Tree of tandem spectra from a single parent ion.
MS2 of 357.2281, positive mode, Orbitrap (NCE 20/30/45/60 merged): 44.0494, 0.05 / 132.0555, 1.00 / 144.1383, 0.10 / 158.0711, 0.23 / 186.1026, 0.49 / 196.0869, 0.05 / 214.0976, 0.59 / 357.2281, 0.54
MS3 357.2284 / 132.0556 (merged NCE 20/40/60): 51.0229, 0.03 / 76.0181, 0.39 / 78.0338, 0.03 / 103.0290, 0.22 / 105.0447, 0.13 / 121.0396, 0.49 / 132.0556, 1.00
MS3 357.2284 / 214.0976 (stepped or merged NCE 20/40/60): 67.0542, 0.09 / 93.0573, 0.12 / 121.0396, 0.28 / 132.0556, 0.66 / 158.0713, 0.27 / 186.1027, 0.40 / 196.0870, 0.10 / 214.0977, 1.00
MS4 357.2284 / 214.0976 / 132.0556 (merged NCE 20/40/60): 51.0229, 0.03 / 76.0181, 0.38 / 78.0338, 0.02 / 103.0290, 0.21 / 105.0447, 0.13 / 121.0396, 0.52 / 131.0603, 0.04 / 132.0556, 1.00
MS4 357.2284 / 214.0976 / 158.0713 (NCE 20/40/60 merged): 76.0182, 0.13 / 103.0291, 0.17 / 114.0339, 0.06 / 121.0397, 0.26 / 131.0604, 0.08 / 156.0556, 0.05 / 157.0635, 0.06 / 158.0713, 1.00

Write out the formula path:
C20H29N4O2+, minus C13H23NO2 gives C7H6N3+
C20H29N4O2+, minus C8H17NO gives C12H12N3O+, minus C5H6O gives C7H6N3+
C20H29N4O2+, minus C8H17NO gives C12H12N3O+, minus C3H4O gives C9H8N3+
1. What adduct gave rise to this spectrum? [M+H]+
2. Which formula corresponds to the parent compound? C20H28N4O2
3. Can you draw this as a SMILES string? CC(C)C1CN(C(=O)C2CCN(c3ccc(C#N)cn3)CC2)CCCO1
